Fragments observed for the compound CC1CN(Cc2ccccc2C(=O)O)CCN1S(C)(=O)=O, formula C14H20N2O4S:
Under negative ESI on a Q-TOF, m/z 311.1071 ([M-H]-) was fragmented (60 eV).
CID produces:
78.9862  100
93.9970  85
78.9738  83
63.9623  81
76.9703  23
77.0405  15
120.0143  12
77.9782  11
116.0493  8
120.0102  8
105.9934  6
134.0254  6
CCS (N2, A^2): 169.9
